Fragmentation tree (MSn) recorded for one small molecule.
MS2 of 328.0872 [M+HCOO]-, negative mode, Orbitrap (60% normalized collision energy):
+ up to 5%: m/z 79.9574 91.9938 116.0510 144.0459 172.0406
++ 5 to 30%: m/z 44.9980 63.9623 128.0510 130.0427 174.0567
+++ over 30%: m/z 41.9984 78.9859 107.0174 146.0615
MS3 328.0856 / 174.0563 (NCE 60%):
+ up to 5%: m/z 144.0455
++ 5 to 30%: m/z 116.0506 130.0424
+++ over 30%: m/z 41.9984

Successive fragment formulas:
C14H18NO6S-, minus C4H10O4S gives C10H8NO2-
{"formula": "C13H17NO4S", "smiles": "CC(C(=O)NC1c2ccccc2CC1O)S(C)(=O)=O"}
